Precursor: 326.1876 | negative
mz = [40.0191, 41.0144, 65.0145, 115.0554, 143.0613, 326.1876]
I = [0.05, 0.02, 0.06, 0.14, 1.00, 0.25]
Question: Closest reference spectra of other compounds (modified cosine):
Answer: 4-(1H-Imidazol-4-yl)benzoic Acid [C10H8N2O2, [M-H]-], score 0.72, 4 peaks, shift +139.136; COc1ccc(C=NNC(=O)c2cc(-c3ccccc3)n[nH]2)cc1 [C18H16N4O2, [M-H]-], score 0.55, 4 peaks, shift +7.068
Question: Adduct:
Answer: [M-H]-
Question: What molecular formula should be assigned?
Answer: C19H25N3O2
Question: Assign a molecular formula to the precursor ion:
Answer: C19H24N3O2-
Question: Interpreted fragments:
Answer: 143.0613 C9H7N2-; 65.0145 C3HN2-; 40.0191 C2H2N-
Question: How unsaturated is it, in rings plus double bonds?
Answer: 9
Question: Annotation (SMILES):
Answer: CC(C)CC1CC(NC(=O)c2cn[nH]c2-c2ccccc2)CCO1
Question: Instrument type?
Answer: Orbitrap ID-X, MSn scans merged into one pseudo-MS2
Question: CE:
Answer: NCE 20/40/45/60 merged
